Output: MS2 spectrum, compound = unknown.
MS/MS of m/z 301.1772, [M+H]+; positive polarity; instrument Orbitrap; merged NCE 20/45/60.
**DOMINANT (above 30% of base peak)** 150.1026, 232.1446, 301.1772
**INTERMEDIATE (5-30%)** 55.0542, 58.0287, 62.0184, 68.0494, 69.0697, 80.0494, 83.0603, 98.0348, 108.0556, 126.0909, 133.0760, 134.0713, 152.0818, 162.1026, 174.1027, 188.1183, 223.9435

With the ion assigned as [M+H]+, the free molecule has mass 301.1772 - 1.0073 = 300.1699.
Only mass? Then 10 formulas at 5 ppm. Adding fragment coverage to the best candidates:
C15H20N6O +0.2 ppm, 85%
C7H22ClFN10 -0.7 ppm, 32%
C12H21FN6O2 -3.6 ppm, 73%
C10H20F4N6 +4.6 ppm, 22%
Consensus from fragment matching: C15H20N6O (+0.2 ppm error, RDBE 9).
Fragment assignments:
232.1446 C13H18N3O+, loss of C2H3N3
188.1183 C11H14N3+, loss of C4H7N3O
152.0818 C7H10N3O+, loss of C8H11N3
150.1026 C8H12N3+, loss of C7H9N3O
134.0713 C7H8N3+, loss of C8H13N3O
133.0760 C8H9N2+, loss of C7H12N4O
69.0697 C5H9+, loss of C10H12N6O
These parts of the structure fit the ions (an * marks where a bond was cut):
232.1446 *C1CCC(CNc2cc(C)nc(C3CC3)n2)O1
188.1183 *CC(*)CNc1cc(C)nc(C2CC2)n1
152.0818 *CC1CCC(c2ncn[nH]2)O1
150.1026 *Nc1cc(C)nc(C2CC2)n1
In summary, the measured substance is c1(C2CC2)nc(C)cc(NCC2CCC(c3ncn[nH]3)O2)n1, of composition C15H20N6O.
